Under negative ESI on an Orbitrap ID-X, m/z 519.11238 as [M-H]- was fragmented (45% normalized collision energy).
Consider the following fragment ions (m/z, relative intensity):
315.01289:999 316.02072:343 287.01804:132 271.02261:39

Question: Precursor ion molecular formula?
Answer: C24H23O13-
Question: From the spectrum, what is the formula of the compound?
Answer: C24H24O13
Question: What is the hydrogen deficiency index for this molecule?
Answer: 13
Question: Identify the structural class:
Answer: Flavonoid glycosides
Question: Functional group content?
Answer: ester; phenol; alcohol; methoxy; benzene ring
Question: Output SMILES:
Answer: COc1c(O)cc(-c2oc3cc(O)cc(O)c3c(=O)c2OC2OC(C)C(OC(C)=O)C(O)C2O)cc1O
Question: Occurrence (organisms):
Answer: Syzygium cumini
